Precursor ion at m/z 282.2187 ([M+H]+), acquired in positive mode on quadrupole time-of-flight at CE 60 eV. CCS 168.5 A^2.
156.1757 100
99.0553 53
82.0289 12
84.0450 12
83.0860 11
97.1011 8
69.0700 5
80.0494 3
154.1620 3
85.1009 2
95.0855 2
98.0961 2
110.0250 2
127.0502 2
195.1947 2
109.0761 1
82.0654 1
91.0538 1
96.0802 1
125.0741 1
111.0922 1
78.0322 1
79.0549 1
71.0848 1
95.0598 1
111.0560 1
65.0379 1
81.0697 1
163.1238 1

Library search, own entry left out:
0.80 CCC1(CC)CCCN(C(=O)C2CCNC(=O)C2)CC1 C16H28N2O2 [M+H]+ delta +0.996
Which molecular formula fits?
C15H27N3O2
Can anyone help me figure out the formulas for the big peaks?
156.1757 C10H22N+, 99.0553 C4H7N2O+, 82.0289 C4H4NO+
Tentative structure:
O=C(N)NC1(C(=O)N2CCCC(CC)(CC)CC2)CC1
